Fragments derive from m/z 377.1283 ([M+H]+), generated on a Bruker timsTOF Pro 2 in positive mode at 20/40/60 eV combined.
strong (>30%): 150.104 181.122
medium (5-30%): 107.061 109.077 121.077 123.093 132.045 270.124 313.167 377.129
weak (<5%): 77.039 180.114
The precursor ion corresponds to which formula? C17H21N4O4S+. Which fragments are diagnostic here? 77.039 = phenyl. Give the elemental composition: C17H20N4O4S. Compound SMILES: CCn1cc(C2CN(S(=O)(=O)Cc3noc4ccccc34)CCO2)cn1. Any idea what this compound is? 3-({[2-(1-ethyl-1H-pyrazol-4-yl)morpholin-4-yl]sulfonyl}methyl)-1,2-benzoxazole.
